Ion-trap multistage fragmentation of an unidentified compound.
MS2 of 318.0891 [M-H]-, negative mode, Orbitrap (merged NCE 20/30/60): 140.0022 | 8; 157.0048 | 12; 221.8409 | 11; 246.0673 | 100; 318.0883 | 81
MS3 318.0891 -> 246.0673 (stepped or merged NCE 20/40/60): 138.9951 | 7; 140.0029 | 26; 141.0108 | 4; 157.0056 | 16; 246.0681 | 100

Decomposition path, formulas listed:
C17H17ClNO3- -(C3H4O2)-> C14H13ClNO-
formula: C17H18ClNO3
class: Benzene and substituted derivatives / Benzoic acids and derivatives
smiles: c1cc(C(=O)O)ccc1CNCc1ccc(OCC)c(Cl)c1
